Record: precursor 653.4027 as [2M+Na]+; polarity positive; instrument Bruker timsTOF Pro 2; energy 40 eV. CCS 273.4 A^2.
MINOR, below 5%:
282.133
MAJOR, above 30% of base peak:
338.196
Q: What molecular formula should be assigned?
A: C17H25N5O
Q: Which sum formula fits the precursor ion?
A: C34H50N10NaO2+
Q: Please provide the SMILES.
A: Cc1cnn(CCNC(=O)c2cc(C3CC3)nn2C(C)(C)C)c1
